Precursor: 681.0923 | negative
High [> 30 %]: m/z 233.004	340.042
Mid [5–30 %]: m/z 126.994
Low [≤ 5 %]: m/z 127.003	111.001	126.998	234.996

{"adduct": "[2M-H]-", "neutral_mass": "341.0489", "formula": "C15H16ClNO4S", "groups": "phenol; aniline nitrogen; sulfonamide; benzene ring; aryl chloride", "smiles": "CCCOc1cc(S(=O)(=O)Nc2ccccc2O)ccc1Cl", "instrument": "Bruker timsTOF Pro 2", "collision_energy": "20/40/60 eV combined", "ccs": "228.0"}
